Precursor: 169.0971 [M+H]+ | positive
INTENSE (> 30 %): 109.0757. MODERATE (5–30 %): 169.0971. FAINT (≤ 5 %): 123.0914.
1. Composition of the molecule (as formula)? C8H12N2O2
2. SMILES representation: Cc1nn(C)cc1CCC(=O)O
3. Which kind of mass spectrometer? Orbitrap ID-X
4. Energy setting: NCE 30%
